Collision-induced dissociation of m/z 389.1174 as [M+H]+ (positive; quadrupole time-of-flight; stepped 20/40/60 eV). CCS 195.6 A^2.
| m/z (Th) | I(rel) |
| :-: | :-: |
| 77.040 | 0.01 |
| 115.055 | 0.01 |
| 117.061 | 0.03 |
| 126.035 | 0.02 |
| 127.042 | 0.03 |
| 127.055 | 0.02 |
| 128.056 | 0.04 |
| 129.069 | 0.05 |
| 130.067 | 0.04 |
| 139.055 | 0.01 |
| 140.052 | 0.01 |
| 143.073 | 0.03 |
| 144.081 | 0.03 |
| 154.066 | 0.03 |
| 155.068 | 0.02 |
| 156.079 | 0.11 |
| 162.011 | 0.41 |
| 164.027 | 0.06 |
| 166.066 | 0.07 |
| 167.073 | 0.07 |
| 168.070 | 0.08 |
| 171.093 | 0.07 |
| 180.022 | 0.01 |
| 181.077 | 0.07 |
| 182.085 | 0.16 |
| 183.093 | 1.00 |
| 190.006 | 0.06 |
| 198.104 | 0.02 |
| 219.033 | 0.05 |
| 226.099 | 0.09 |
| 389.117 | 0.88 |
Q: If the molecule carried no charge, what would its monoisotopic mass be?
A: 388.1091
Q: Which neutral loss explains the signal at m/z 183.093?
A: C10H7ClN2O
Q: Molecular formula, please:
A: C22H17ClN4O
Q: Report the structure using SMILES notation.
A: O=C(c1nc2ccccc2cc1Cl)N1CCc2c(cnn2-c2ccccc2)C1
Q: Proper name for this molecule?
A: 3-chloro-2-{1-phenyl-1H,4H,5H,6H,7H-pyrazolo[4,3-c]pyridine-5-carbonyl}quinoline
